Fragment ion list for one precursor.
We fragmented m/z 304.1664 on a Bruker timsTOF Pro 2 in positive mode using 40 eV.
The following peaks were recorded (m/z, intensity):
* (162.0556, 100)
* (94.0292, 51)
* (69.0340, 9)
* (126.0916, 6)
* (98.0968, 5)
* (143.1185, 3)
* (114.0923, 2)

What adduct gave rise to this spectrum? [M+H]+
Mass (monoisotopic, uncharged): 303.1583
Annotation, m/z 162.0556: C9H8NO2+
Formula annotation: C16H21N3O3
How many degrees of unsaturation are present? 8
Functional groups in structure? amide; tertiary amine; piperidine; furan
Proposed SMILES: C(N)(=O)C1CCC(C)N(Cc2nc(-c3ccco3)oc2C)C1
